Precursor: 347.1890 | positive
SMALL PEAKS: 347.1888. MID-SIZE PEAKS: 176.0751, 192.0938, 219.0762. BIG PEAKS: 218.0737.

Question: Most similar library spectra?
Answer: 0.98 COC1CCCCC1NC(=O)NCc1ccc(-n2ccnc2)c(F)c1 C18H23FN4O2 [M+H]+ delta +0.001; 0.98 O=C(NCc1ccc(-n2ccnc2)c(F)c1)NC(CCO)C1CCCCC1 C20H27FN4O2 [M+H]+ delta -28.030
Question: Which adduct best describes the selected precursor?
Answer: [M+H]+
Question: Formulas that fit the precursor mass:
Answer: C18H23FN4O2 (+3.5 ppm), C13H21F3N8 (-6.9 ppm), C11H20F2N10O (+8.0 ppm); 42 CHNOPSFCl formulas within 10 ppm
Question: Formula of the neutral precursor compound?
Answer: C18H23FN4O2
Question: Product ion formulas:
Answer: 218.0737 C11H9FN3O+, 192.0938 C10H11FN3+, 176.0751 C10H9FN2+
Question: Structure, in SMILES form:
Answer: O=C(NCc1ccc(-n2ccnc2)c(F)c1)NC1CCC(CO)CC1
Question: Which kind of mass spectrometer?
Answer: Bruker timsTOF Pro 2
Question: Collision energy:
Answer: 40 eV
